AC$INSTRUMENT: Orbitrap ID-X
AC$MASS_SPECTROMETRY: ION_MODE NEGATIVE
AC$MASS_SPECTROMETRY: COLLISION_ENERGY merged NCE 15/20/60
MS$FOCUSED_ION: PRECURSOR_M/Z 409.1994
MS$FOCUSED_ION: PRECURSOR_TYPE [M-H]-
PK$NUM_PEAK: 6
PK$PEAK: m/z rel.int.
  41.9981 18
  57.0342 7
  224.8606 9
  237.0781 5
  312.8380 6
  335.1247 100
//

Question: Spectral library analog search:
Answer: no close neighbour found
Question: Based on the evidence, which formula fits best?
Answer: C21H26N6O3
Question: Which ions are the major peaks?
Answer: 335.1247 C17H15N6O2-; 237.0781 C13H9N4O-; 57.0342 C3H5O-; 41.9981 CNO-
Question: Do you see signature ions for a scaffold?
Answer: 41.9981 = cyanate
Question: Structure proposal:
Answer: CN(CCNc1ccc2ncc(-c3ccc(C(N)=O)cc3)n2n1)C(=O)OC(C)(C)C
